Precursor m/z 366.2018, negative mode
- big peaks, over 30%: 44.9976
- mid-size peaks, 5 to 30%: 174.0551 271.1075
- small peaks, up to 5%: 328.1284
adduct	[M+HCOO]-
formula	C17H27N3O3
precursor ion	C18H28N3O5-
fragments	174.0551 C10H8NO2-
smiles	O=C(NCC(c1ccco1)N1CCOCC1)NC1CCCCC1
instrument	Orbitrap ID-X, MSn scans merged into one pseudo-MS2
collision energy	stepped or merged NCE 15/20/40/60
